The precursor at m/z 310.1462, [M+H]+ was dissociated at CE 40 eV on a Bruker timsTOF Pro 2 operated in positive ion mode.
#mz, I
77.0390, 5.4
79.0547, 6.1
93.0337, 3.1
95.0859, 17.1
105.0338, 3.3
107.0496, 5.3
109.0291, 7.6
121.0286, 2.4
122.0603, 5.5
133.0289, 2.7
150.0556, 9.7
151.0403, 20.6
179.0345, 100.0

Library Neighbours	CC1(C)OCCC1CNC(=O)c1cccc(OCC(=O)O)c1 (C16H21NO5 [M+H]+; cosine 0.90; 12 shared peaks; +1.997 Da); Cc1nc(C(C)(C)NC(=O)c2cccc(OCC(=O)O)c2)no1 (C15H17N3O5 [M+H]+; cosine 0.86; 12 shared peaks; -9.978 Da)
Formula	C16H20FNO4
Smiles	O=C(O)COc1cccc(C(=O)NCC2CCCC(F)C2)c1
